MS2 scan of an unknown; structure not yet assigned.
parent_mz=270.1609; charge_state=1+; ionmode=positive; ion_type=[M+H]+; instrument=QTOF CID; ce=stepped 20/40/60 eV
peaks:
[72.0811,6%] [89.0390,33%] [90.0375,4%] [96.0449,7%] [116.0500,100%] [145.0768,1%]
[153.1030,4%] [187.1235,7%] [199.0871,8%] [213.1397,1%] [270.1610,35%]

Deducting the [M+H]+ adduct from the precursor gives 270.1609 - 1.0073 = 269.1536 Da.
Filtering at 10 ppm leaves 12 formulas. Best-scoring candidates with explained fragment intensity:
C16H19N3O +3.0 ppm, 98%
C9H16FN9 +8.7 ppm, 86%
C13H23N3OS -9.5 ppm, 32%
With C16H19N3O, the peak at m/z 153.1030 becomes C8H13N2O+; with C9H16FN9 it stays unassigned.
Fragments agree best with C16H19N3O, which has 9 rings plus double bonds and a +3.0 ppm error.
Top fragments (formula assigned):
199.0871 C12H11N2O+, loss of C4H9N
187.1235 C12H15N2+, loss of C4H5NO
116.0500 C8H6N+, loss of C8H14N2O
96.0449 C5H6NO+, loss of C11H14N2
89.0390 C7H5+, loss of C9H15N3O
Substructures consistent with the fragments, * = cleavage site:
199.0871 *c1ccc(CN(*)Cc2cc(C)no2)cc1
187.1235 *CN(CCC)Cc1ccc(C#N)cc1
116.0500 *Cc1ccc(C#N)cc1
96.0449 *Cc1cc(C)no1
It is 4-({[(3-methyl-1,2-oxazol-5-yl)methyl](propyl)amino}methyl)benzonitrile, C16H19N3O; SMILES string CCCN(Cc1ccc(C#N)cc1)Cc1cc(C)no1.
